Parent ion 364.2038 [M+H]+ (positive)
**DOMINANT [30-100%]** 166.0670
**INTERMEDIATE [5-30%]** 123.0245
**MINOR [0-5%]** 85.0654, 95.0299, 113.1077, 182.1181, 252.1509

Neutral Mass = 363.1958
Formula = C19H26FN3O3
Fragments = 166.0670 C9H9FNO+, 123.0245 C7H4FO+
Groups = amide, tertiary amine, benzene ring, piperazine, aryl fluoride
Smiles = O=C(NCCN1CCN(C(=O)C2CCCOC2)CC1)c1ccccc1F
Instrument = Bruker timsTOF Pro 2
Collision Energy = 40 eV
Ccs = 195.2
